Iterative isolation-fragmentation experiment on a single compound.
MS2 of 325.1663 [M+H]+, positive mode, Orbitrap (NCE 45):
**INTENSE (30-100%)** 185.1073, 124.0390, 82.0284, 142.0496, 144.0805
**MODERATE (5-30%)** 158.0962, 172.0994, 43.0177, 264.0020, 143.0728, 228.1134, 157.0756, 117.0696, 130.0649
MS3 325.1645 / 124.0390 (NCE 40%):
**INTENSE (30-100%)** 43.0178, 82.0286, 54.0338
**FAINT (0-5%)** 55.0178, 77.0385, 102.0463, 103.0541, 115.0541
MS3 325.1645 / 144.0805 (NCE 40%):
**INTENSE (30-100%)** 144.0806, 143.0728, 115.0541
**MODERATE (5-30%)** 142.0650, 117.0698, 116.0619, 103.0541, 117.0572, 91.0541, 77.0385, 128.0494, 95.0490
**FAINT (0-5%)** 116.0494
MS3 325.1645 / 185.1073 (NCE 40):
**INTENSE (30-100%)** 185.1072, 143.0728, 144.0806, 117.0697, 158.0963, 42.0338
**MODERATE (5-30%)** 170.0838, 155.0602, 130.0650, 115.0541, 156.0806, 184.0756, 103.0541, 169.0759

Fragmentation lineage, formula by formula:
C18H21N4O2+, minus C12H15N3 gives C6H6NO2+
C18H21N4O2+, minus C6H8N2O2 gives C12H13N2+
What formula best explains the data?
C18H20N4O2
Translate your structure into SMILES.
Cc1noc(C)c1C(=O)NCCc1ccc(-c2cnn(C)c2)cc1
